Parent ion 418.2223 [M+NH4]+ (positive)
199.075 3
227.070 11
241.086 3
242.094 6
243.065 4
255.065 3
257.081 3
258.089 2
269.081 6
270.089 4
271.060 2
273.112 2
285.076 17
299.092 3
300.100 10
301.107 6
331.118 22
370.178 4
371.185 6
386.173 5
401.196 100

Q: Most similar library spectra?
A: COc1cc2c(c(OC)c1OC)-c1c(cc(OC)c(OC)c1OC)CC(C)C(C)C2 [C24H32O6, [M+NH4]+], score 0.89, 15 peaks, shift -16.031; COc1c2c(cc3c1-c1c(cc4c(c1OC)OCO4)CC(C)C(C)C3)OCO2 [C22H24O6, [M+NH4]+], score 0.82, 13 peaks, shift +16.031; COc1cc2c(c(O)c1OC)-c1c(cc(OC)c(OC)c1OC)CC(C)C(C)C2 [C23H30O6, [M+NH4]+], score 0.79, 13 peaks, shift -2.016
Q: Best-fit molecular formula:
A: C23H28O6
Q: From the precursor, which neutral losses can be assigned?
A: H3N (ammonia from the adduct) to 401.196
Q: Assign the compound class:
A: Tannins / Hydrolyzable tannins
Q: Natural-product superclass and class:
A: Shikimates and Phenylpropanoids; Lignans
Q: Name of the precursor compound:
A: Schisandrin B
Q: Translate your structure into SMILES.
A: COc1c2c(cc3c1-c1c(cc(OC)c(OC)c1OC)CC(C)C(C)C3)OCO2
Q: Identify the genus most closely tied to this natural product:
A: Schisandra
Q: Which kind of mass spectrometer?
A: Orbitrap ID-X, MSn scans merged into one pseudo-MS2
Q: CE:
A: NCE 15/20/40/60 merged
